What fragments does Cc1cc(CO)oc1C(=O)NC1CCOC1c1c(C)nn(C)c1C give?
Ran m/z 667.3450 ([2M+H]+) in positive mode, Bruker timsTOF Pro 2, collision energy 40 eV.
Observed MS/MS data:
109.068 -- 0.046
206.080 -- 0.061 C11H12NO3+
224.091 -- 0.629 C11H14NO4+
246.111 -- 0.049
288.172 -- 0.077 C16H22N3O2+
304.164 -- 0.067 C16H22N3O3+
316.166 -- 0.081 C17H22N3O3+
334.178 -- 1.000 C17H24N3O4+
